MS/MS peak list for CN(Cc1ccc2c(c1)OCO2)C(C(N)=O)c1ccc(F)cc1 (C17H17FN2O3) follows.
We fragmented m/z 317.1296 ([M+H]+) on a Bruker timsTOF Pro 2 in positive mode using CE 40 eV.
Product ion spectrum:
[135.0451, 100] | [141.0521, 6] | [84.0813, 5] | [77.0390, 5] (C6H5+) | [162.0592, 4] (C9H7FN2+) | [105.0344, 3] | [79.0545, 3] (C6H7+) | [121.0454, 3] (C8H6F+)
